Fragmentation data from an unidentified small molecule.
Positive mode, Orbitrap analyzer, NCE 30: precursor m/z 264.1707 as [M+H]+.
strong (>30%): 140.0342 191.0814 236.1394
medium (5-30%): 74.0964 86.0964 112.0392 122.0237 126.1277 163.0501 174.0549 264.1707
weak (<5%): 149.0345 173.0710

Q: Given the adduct [M+H]+, what is the neutral mass? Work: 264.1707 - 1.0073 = 263.1634 Da.
Mass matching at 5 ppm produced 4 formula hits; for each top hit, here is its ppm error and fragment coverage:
C14H21N3O2 +0.2 ppm, 66%
C9H22ClN7 +3.4 ppm, 16%
C11H22FN3O3 -4.2 ppm, 14%
Alternative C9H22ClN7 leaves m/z 122.0237 unexplained; C14H21N3O2 annotates it as C6H4NO2+.
C14H21N3O2 explains the most fragment signal, so it is taken as the formula (+0.2 ppm, 6 rings plus double bonds).
Major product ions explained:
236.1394 C12H18N3O2+, loss of ethylene (C2H4)
191.0814 C10H11N2O2+, loss of diethylamine (C4H11N)
174.0549 C10H8NO2+, loss of C4H14N2
163.0501 C8H7N2O2+, loss of C6H15N
126.1277 C8H16N+, loss of C6H6N2O2
86.0964 C5H12N+, loss of C9H10N2O2
74.0964 C4H12N+, loss of C10H10N2O2
The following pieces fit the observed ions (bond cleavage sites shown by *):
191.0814 *C1CCN(C(=O)c2cccc(=O)[nH]2)C1
126.1277 *CCC(C*)N(CC)CC
86.0964 *C(*)N(CC)CC
74.0964 *N(CC)CC
The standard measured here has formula C14H21N3O2 and structure O=c1cccc(C(=O)N2CCC(N(CC)CC)C2)[nH]1.
